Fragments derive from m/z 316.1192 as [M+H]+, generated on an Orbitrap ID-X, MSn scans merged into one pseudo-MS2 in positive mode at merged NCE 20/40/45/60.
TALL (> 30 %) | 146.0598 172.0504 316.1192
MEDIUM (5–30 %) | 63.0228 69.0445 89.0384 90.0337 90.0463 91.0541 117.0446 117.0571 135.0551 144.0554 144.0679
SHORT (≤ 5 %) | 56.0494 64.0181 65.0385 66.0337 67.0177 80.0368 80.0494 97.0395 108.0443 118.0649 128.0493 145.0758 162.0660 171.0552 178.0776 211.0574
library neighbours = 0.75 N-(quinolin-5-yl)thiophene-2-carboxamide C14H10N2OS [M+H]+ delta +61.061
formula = C18H13N5O
fragments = 172.0504 C9H6N3O+, 144.0679 C9H8N2+, 90.0337 C6H4N+
smiles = c12cccc(NC(=O)c3ccc(-n4cccn4)nc3)c1cccn2
name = 6-(1H-pyrazol-1-yl)-N-(5-quinolinyl)nicotinamide
